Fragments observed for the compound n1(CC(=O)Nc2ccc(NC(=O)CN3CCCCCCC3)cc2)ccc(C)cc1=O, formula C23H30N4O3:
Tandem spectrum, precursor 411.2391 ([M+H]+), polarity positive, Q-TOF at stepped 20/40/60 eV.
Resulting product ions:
411.240 (100) C23H31N4O3+
150.056 (80) C8H8NO2+
126.129 (58) C8H16N+
122.061 (30) C7H8NO+
94.066 (19) C6H8N+
262.192 (13) C15H24N3O+
92.050 (4) C6H6N+
Collision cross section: 216.2
